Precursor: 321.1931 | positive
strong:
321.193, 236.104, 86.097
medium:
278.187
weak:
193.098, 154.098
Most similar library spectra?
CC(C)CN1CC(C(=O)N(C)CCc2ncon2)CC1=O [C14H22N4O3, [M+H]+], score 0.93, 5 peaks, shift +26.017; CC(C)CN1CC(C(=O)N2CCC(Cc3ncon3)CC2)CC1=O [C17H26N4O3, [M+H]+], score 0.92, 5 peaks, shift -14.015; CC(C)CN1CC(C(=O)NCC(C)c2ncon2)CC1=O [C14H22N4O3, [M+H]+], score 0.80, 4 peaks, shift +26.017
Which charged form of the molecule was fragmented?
[M+H]+
Monoisotopic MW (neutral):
320.1848
Which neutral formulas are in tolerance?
C15H29ClN2O3 (-2.6 ppm), C16H24N4O3 (+3.1 ppm), C14H26F2N4S (+3.7 ppm), C11H22F2N8O (-8.2 ppm), C13H25F5N2O (-9.0 ppm); 19 CHNOPSFCl formulas within 10 ppm
Formula:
C16H24N4O3
Which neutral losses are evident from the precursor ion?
CHNO (isocyanic acid) to 278.187
What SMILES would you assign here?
CC(C)CN1CC(C(=O)N2CCCC(c3ncon3)C2)CC1=O
MS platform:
Bruker timsTOF Pro 2
Which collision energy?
20 eV
Collision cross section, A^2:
175.2
